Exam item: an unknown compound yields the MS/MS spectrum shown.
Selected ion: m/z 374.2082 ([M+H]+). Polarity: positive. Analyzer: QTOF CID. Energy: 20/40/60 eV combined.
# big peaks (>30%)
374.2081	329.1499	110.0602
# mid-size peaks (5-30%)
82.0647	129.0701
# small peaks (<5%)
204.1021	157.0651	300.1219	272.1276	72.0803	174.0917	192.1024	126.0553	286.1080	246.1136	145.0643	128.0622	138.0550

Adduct [M+H]+ -> M = 374.2082 - 1.0073 = 373.2009 Da
Within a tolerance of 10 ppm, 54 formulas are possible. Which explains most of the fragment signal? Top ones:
C20H27N3O4 +2.1 ppm, 87%
C18H29F2N3OS +2.6 ppm, 80%
C15H28ClN7O2 +4.3 ppm, 77%
C14H28N7O3P +4.8 ppm, 53%
Result: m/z 204.1021 explained (C12H14NO2+, C20H27N3O4); not explained (C18H29F2N3OS).
C20H27N3O4 is favoured by the fragmentation data (+2.1 ppm; RDBE 9).
MS2 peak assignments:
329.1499 C18H21N2O4+, loss of dimethylamine or ethylamine (C2H7N)
204.1021 C12H14NO2+, loss of C8H14N2O2
129.0701 C10H9+, loss of C10H19N3O4
110.0602 C6H8NO+, loss of C14H20N2O3
82.0647 C5H8N+, loss of C15H20N2O4
Observed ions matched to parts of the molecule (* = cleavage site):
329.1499 *CCN1CC(C(=O)N2CC(C(=O)O)C(c3ccccc3)C2)CC1=O
204.1021 *C(=O)C1CN(C(*)=O)CC1c1ccccc1
110.0602 *CCN1CC(*)CC1=O
Final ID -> CN(C)CCN1CC(C(=O)N2CC(C(=O)O)C(c3ccccc3)C2)CC1=O | C20H27N3O4
